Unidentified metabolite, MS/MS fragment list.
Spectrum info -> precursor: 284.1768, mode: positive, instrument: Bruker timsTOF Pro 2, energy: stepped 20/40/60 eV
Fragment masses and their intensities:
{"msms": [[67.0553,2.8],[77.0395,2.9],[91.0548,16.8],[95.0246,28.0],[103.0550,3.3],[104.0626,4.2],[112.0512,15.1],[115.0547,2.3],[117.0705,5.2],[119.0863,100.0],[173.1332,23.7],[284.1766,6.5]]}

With [M+H]+ as the ion type, we get M = 284.1768 - 1.0073 = 283.1695.
There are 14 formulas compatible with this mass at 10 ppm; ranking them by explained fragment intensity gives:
C17H21N3O +3.7 ppm, 97%
C14H22FN3O2 -0.3 ppm, 96%
C14H25N3OS -8.2 ppm, 96%
C15H26NO2P -2.1 ppm, 76%
C10H18FN9 +9.2 ppm, 76%
The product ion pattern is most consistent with C17H21N3O (mass error +3.7 ppm, RDBE 9).
Which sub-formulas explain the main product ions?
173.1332 C13H17+, loss of C4H5N3O
119.0863 C9H11+, loss of C8H11N3O
117.0705 C9H9+, loss of C8H13N3O
112.0512 C4H6N3O+, loss of C13H16
104.0626 C8H8+, loss of C9H14N3O
95.0246 C4H3N2O+, loss of C13H19N
91.0548 C7H7+, loss of C10H15N3O
Spectrum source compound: Cc1ccc(C2(CNC(=O)c3cc[nH]n3)CCC2)cc1C, C17H21N3O.
